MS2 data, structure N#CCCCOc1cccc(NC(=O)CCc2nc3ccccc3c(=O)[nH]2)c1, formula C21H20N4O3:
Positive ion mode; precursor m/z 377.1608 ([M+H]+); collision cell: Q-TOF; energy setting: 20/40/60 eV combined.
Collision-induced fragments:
92.0499 2
120.0448 3
130.0658 4
132.0447 5
155.0610 3
173.0715 60
201.0666 100
377.1616 9
CCS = 188.2
